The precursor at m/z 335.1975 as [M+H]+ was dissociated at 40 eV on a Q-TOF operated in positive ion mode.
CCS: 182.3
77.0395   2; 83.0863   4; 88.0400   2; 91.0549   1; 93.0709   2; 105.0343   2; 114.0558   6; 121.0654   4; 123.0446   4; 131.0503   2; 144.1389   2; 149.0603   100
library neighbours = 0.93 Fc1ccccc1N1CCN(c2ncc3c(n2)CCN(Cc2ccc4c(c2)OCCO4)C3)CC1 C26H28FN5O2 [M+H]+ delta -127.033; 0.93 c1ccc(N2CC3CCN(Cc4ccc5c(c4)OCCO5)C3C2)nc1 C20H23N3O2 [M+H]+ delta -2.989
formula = C18H26N2O4
fragments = 149.0603 C9H9O2+; 123.0446 C7H7O2+; 121.0654 C8H9O+; 114.0558 C5H8NO2+; 83.0863 C6H11+
smiles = C1COCC(CC(C)C)N1C(=O)NCc1ccc2c(c1)OCCO2
